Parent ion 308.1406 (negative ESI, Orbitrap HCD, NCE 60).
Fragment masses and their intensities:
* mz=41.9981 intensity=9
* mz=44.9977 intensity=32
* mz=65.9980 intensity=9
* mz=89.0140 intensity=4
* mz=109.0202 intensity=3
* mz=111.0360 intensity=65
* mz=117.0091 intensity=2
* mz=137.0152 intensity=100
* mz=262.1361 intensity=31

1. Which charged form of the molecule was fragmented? [M+HCOO]-
2. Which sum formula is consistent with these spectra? C14H18FN3O
3. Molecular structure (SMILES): O=C(Nc1ccc(F)nc1)N1CC2CCCC(C2)C1
